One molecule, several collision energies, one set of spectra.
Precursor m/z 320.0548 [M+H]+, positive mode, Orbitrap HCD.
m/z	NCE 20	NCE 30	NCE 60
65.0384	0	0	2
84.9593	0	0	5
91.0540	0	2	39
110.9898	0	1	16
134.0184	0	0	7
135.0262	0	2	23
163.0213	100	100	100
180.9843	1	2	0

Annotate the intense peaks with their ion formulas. 163.0213 C9H7OS+; 135.0262 C8H7S+. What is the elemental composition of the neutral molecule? C16H11F2NO2S. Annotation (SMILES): O=C(NCc1ccc(-c2ccsc2)o1)c1c(F)cccc1F.
